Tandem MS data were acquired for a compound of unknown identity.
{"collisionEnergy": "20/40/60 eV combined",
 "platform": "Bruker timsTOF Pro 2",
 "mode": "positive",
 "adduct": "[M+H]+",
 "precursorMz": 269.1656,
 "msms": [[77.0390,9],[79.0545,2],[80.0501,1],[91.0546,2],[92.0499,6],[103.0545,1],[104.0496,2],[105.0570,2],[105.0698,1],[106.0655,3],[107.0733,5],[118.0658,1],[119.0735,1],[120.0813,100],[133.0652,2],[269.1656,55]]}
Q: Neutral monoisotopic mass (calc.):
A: 268.1576
Q: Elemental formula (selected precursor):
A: C17H21N2O+
Q: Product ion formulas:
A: 120.0813 C8H10N+, 107.0733 C7H9N+, 106.0655 C7H8N+, 92.0499 C6H6N+, 77.0390 C6H5+
Q: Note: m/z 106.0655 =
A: C7H8N+
Q: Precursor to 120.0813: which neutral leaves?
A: C9H11NO
Q: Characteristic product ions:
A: 91.0546 = benzyl/tropylium; 77.0390 = phenyl
Q: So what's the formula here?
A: C17H20N2O
Q: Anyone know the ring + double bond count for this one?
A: 9
Q: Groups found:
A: amide, benzene ring, pyridine
Q: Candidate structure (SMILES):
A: CCc1ccc(C(=O)NCCc2ccc(C)nc2)cc1
Q: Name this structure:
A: 4-ethyl-N-[2-(6-methylpyridin-3-yl)ethyl]benzamide
